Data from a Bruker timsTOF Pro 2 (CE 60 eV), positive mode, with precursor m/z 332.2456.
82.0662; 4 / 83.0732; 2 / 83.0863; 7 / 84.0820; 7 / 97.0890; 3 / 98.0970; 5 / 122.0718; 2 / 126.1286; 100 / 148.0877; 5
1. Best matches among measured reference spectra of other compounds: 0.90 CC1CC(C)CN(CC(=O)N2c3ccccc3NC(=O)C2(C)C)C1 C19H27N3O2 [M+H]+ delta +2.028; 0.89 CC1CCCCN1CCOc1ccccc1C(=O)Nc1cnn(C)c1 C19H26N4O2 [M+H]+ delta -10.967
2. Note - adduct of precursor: [M+H]+
3. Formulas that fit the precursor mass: C16H34N3O2P (-1.6 ppm), C17H34ClN3O (-2.2 ppm), C18H29N5O (+3.4 ppm); 8 CHNOPSFCl formulas within 10 ppm
4. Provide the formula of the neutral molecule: C18H29N5O
5. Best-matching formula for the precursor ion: C18H30N5O+
6. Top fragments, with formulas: 148.0877 C8H10N3+, 126.1286 C8H16N+, 98.0970 C6H12N+, 97.0890 C6H11N+, 84.0820 C5H10N+, 83.0863 C6H11+, 82.0662 C5H8N+
7. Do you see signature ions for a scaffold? 84.0820 = tetrahydropyridinium (piperidine type)
8. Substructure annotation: amide; tertiary amine; piperidine; piperazine; pyrimidine
9. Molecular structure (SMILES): CCC1CCCN(CCC(=O)N2CCN(c3ncccn3)CC2)C1
